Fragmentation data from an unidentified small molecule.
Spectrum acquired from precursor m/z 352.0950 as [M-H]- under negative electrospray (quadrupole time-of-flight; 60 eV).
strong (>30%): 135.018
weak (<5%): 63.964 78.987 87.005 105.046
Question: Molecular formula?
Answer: C13H18F3N3O3S
Question: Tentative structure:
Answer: O=C(NC(C)CCS(C)(=O)=O)c1cc(C(F)(F)F)nn1C1CC1
